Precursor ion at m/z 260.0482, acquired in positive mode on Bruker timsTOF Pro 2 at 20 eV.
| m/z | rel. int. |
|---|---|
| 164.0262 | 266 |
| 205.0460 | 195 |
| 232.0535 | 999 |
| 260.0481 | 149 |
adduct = [M+H]+
neutral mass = 259.0415
candidate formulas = C12H9N3O2S (-2.4 ppm), C6H8F3N3O5 (-2.6 ppm), C8H12ClF2NO4 (-5.3 ppm), C9H7F6NO (-8.7 ppm); 32 CHNOPSFCl formulas within 10 ppm
formula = C12H9N3O2S
fragments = 232.0535 C11H10N3OS+
neutral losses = CO (carbon monoxide) to 232.0535
smiles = COc1ccccc1C=c1sc2ncnn2c1=O
